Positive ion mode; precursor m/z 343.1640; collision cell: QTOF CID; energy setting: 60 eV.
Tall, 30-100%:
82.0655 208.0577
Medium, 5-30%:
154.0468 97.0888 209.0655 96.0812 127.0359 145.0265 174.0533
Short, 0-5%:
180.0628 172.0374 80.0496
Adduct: [M+H]+
Formula: C17H21F3N2O2
Smiles: CC1(O)CCCN(C2CCN(c3ccccc3C(F)(F)F)C2=O)C1
